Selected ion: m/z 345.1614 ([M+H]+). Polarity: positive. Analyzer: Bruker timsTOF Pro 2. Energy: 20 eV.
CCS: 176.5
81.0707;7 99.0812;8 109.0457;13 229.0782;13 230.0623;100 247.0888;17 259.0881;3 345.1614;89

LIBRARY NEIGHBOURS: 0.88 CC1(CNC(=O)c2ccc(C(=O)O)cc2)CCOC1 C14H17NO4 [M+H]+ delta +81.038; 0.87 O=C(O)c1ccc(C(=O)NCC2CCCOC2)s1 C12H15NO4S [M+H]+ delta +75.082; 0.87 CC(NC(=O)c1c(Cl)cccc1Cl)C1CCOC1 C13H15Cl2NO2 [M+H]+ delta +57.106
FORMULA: C19H21FN2O3
DIAGNOSTIC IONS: 109.0457 = fluorobenzyl
GROUPS: amide; benzene ring; pyridine; aryl fluoride
SMILES: O=C(NC1CCCOCC1)c1cccnc1OCc1ccccc1F
